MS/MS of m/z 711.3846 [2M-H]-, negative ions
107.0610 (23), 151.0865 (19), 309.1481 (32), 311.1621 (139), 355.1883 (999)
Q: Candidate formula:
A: C18H24N6O2
Q: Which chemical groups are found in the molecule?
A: amide; pyrazole
Q: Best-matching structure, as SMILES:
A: CC1Cc2c(C(=O)NCc3nnc(C4CC4)n3C3CC3)n[nH]c2C(C)O1
Q: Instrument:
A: Bruker timsTOF Pro 2
Q: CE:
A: stepped 20/40/60 eV
Q: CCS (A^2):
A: 263.1
